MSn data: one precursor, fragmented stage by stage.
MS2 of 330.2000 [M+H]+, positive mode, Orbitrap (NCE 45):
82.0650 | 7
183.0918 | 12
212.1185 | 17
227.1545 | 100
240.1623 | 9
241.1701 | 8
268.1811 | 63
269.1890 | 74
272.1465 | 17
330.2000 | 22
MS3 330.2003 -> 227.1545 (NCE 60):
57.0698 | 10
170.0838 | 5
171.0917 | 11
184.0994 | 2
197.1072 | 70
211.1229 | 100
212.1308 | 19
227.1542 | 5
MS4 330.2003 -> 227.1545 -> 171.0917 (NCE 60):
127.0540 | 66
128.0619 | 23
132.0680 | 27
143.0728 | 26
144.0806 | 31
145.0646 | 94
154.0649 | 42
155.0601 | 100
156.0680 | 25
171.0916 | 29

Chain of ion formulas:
C19H28N3S+ -(C4H9NS)-> C15H19N2+ -(C4H8)-> C11H11N2+
- Formula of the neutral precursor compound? C19H27N3S
- Compound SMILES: CCSC1=NC2(CCNCC2)N=C1c1ccc(C(C)(C)C)cc1
